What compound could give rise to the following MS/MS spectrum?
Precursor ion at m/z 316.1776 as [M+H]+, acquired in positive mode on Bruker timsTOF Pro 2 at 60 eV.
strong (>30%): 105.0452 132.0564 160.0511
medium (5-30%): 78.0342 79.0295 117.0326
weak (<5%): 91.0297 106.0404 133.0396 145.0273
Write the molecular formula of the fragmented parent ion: C16H22N5O2+
Anyone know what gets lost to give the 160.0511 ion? C8H16N2O
Composition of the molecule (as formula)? C16H21N5O2
Double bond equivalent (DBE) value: 9
Notes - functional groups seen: amide, piperazine, pyrazole, pyrimidine
Canonical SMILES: Cc1nn2cccnc2c1C(=O)N1CCN(C(=O)C(C)C)CC1
So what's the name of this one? 2-methyl-1-(4-{2-methylpyrazolo[1,5-a]pyrimidine-3-carbonyl}piperazin-1-yl)propan-1-one
